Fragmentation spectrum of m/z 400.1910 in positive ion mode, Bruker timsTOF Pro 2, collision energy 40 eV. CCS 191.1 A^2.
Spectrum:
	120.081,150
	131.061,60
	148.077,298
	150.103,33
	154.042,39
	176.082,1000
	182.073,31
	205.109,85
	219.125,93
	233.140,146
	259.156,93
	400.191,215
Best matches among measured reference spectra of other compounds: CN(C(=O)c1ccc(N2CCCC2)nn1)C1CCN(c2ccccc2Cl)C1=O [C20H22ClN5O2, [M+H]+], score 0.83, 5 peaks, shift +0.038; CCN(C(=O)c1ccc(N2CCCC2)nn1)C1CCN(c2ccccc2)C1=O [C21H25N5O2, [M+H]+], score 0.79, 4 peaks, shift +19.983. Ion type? [M+H]+. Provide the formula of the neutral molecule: C21H26ClN5O. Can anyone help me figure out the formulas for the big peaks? 259.156 C14H19N4O+; 233.140 C12H17N4O+; 205.109 C10H13N4O+; 176.082 C9H10N3O+; 120.081 C8H10N+. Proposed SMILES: Cc1c(Cl)cccc1N1CCCN(C(=O)c2ccc(N3CCCC3)nn2)CC1.
